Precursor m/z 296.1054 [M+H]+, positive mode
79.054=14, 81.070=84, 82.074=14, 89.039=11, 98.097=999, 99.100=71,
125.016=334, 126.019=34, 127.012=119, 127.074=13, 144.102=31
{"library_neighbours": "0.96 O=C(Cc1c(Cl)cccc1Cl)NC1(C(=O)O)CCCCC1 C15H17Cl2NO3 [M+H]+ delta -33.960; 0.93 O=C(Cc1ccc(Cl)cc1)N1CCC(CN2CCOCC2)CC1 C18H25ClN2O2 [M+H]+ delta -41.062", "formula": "C15H18ClNO3", "precursor_ion": "C15H19ClNO3+", "diagnostic_ions": "125.016 = chlorobenzyl", "rdbe": "7", "smiles": "c1cc(Cl)ccc1CC(=O)NC1(C(=O)O)CCCCC1", "name": "1-[2-(4-chlorophenyl)acetamido]cyclohexane-1-carboxylic acid", "instrument": "Bruker timsTOF Pro 2", "collision_energy": "40 eV", "ccs": "163.2"}
